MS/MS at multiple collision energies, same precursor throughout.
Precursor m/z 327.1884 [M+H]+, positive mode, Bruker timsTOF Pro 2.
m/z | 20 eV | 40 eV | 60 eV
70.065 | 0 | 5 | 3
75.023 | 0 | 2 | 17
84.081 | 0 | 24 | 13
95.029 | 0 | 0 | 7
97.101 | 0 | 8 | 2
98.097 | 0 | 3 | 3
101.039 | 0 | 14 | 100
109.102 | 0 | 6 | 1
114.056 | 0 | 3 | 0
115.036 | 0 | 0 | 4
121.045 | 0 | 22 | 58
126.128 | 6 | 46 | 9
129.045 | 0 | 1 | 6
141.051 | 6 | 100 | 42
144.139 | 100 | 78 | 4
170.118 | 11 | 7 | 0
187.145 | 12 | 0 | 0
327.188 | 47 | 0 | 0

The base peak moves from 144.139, C8H18NO+, at the lowest energy to 101.039, C8H5+, at the highest.
Assign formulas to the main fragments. 187.145 C9H19N2O2+; 170.118 C9H16NO2+; 144.139 C8H18NO+; 141.051 C8H7F2+; 126.128 C8H16N+; 121.045 C8H6F+; 101.039 C8H5+; 84.081 C5H10N+
Which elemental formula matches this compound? C17H24F2N2O2
Compound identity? N-[(1R)-1-(2,4-difluorophenyl)ethyl]-4-ethyl-4-(hydroxymethyl)piperidine-1-carboxamide
In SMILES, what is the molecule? CCC1(CO)CCN(C(=O)NC(C)c2ccc(F)cc2F)CC1
